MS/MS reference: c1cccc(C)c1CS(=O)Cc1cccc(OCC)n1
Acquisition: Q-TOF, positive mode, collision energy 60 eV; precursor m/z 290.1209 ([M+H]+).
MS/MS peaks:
Weak (below 5%) | 63.023 [C5H3+]	64.031	137.083 [C8H11NO+]
Medium (5-30%) | 77.039 [C6H5+]	79.055 [C6H7+]	80.050 [C5H6N+]	103.055 [C8H7+]	105.071 [C8H9+]
Strong (above 30% of base peak) | 91.042 [C6H5N+]	109.053 [C6H7NO+]
